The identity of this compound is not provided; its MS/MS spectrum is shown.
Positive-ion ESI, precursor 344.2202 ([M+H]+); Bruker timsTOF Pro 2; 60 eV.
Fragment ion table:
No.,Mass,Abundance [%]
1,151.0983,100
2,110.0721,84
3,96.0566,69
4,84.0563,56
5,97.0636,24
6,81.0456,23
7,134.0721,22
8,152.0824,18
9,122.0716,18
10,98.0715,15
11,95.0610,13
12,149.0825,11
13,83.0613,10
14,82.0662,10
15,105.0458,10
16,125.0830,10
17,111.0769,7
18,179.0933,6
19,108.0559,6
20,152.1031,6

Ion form [M+H]+; neutral M computed as 344.2202 - 1.0073 = 343.2129.
How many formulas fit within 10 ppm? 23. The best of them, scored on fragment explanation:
C14H26FN7O2 -0.8 ppm, 99%
C15H30N5O2P -2.3 ppm, 98%
C17H25N7O +2.5 ppm, 98%
C14H29N7OS -7.3 ppm, 98%
Tie-break: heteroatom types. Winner C17H25N7O (+2.5 ppm, RDBE 9); runner-up C14H26FN7O2 needs more element kinds.
Interpreting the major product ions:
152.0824 C7H10N3O+, loss of C10H16N4
151.0983 C7H11N4+, loss of C10H15N3O
134.0721 C7H8N3+, loss of C10H18N4O
110.0721 C5H8N3+, loss of C12H18N4O
96.0566 C4H6N3+, loss of C13H20N4O
84.0563 C3H6N3+, loss of C14H20N4O
81.0456 C4H5N2+, loss of C13H21N5O
For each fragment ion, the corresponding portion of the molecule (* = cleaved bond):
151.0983 *C1Cn2c(C)nnc2CN1C
110.0721 *Cc1nnc(C)n1C*
84.0563 *c1nnc(C)n1*
81.0456 *c1cnn(*)c1C
Identified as Cc1c(NC(=O)C2Cn3c(C)nnc3CN2C)cnn1C1CCCC1 (molecular formula C17H25N7O).
Be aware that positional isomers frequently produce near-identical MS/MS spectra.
